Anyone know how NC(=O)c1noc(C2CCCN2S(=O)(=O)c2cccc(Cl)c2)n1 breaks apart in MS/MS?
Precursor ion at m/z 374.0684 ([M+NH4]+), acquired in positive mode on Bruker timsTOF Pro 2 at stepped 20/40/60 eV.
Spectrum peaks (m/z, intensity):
strong (>30%): 111.000 244.020
medium (5-30%): 174.963 357.042
weak (<5%): 75.023 139.007
